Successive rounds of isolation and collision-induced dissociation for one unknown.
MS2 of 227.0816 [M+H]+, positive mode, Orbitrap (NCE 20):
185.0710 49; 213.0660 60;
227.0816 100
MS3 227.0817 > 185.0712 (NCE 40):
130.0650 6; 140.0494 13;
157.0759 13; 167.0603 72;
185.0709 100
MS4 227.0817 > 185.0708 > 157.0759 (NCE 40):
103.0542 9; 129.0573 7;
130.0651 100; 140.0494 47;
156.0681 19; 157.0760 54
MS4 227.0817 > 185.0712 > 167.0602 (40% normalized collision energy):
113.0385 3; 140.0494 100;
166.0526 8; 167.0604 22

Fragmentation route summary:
C13H11N2O2+ -(C2H2O)-> C11H9N2O+ -(CO)-> C10H9N2+
C13H11N2O2+ -(C2H2O)-> C11H9N2O+ -(H2O)-> C11H7N2+
Question: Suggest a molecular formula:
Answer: C13H10N2O2
Question: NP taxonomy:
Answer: Alkaloids; Tryptophan alkaloids; Carboline alkaloids
Question: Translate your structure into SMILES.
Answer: COC(=O)c1nccc2c1[nH]c1ccccc12
Question: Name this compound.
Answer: Methyl 9H-pyrido(3,4-b)indole-1-carboxylate
Question: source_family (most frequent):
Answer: Simaroubaceae
